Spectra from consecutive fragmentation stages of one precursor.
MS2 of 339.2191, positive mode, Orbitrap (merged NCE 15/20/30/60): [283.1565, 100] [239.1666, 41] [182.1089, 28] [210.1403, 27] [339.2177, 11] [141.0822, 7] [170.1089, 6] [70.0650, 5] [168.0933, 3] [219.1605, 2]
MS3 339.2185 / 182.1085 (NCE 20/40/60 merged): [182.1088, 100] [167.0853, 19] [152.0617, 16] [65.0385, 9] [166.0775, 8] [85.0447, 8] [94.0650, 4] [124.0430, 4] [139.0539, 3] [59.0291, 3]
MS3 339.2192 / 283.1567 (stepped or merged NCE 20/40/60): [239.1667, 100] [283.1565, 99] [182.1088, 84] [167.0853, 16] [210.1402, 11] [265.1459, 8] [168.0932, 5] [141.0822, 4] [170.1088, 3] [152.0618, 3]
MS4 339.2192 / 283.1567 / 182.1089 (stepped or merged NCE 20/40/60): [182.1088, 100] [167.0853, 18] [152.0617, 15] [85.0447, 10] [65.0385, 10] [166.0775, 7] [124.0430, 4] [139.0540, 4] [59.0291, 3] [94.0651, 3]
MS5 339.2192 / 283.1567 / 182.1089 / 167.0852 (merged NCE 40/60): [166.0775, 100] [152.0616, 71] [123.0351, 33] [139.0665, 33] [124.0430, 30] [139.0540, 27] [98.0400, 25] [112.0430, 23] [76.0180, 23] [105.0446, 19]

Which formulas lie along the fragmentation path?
C17H28FN4O2+, minus C8H15NO2 gives C9H13FN3+
C17H28FN4O2+, minus C4H8 gives C13H20FN4O2+, minus C4H7NO2 gives C9H13FN3+, minus CH3 gives C8H10FN3+
- Precursor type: [M+H]+
- Which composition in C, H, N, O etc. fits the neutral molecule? C17H27FN4O2
- Which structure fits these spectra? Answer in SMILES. CC(C)c1ncnc(N(C)CC2CN(C(=O)OC(C)(C)C)C2)c1F
